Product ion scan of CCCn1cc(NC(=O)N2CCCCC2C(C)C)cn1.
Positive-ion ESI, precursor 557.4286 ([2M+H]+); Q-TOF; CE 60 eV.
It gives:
HIGH [> 30 %]: 152.083
MID [5–30 %]: 110.034	128.145	279.219
CCS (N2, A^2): 250.5
